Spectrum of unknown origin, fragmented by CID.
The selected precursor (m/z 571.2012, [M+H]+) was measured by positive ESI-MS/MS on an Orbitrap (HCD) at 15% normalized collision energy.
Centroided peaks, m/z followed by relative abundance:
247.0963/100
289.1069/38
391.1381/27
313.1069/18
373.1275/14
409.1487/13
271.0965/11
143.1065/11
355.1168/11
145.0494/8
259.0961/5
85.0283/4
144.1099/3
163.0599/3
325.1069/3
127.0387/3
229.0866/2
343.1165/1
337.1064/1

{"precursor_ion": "C26H35O14+", "fragments": "409.1487 C20H25O9+; 391.1381 C20H23O8+; 373.1275 C20H21O7+; 355.1168 C20H19O6+; 313.1069 C18H17O5+; 289.1069 C16H17O5+; 271.0965 C16H15O4+; 247.0963 C14H15O4+", "formula": "C26H34O14", "rdbe": "10", "np_class": "Polyketides / Naphthalenes / Naphthalenes and derivatives", "groups": "ketone, phenol, alcohol, methoxy, glycoside, benzene ring", "smiles": "COc1cc(OC2OC(COC3OC(CO)C(O)C(O)C3O)C(O)C(O)C2O)c2c(O)c(C(C)=O)c(C)cc2c1", "name": "Torachrysone gentiobioside"}
